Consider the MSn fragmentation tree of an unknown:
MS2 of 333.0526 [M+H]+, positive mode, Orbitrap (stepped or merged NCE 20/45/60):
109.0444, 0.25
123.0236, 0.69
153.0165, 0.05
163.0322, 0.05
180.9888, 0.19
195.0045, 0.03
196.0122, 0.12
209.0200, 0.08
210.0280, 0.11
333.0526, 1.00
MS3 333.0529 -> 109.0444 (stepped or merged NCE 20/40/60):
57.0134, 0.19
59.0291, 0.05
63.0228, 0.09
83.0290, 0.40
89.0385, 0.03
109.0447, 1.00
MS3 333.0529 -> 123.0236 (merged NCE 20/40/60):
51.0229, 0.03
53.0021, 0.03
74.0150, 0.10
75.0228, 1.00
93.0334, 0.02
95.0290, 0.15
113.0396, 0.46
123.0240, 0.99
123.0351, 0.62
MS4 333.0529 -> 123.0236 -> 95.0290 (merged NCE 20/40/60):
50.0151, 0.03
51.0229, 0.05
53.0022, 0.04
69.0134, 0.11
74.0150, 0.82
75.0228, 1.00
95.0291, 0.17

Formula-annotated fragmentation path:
C16H14FN2OS2+ -(C9H8N2OS2)-> C7H6F+
C16H14FN2OS2+ -(C9H10N2S2)-> C7H4FO+ -(CO)-> C6H4F+
1. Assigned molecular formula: C16H13FN2OS2
2. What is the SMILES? c1c(CC)sc2ncnc(SCC(=O)c3ccc(F)cc3)c12
